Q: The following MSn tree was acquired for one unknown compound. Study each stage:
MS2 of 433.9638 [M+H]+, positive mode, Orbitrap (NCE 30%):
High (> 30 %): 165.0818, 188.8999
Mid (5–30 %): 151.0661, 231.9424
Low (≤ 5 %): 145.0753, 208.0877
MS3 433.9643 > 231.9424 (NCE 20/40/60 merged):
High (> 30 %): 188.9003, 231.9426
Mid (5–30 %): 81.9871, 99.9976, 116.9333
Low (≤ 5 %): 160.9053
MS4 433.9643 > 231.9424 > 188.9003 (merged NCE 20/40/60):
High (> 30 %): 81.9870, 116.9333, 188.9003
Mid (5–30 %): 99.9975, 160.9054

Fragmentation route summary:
C14H14BrFN3O3S2+ -(C7H7FN2O2S)-> C7H7BrNOS+ -(C2H5N)-> C5H2BrOS+
FORMULA	C14H13BrFN3O3S2
SMILES	c12ccc(F)cc1N(CCNC(=O)c1cc(Br)cs1)S(=O)(=O)N2C
